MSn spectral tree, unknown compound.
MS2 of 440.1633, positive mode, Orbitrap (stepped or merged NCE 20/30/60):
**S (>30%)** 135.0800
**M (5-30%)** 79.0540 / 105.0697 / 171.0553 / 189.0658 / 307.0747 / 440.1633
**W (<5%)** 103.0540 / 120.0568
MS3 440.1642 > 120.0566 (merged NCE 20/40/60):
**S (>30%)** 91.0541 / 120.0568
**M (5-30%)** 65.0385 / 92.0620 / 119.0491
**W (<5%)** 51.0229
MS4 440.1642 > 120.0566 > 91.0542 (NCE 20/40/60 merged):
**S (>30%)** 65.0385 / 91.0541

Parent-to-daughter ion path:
C23H26N3O4S+ -(C15H18N3O3S)-> C8H8O+ -(CHO)-> C7H7+
1. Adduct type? [M+H]+
2. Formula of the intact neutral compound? C23H25N3O4S
3. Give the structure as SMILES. COc1ccc(CCNC(=O)c2cc(-c3ccccc3)n(C3CCS(=O)(=O)C3)n2)cc1
